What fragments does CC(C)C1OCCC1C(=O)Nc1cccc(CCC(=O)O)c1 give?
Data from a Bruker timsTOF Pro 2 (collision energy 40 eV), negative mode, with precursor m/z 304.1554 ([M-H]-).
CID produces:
'92.0505','2'  '105.0584','4'  '118.0667','9'  '120.0822','100'  '156.1028','8'  '164.0711','3'  '186.0924','3'  '232.1347','3'  '258.1505','19'
CCS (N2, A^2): 170.6
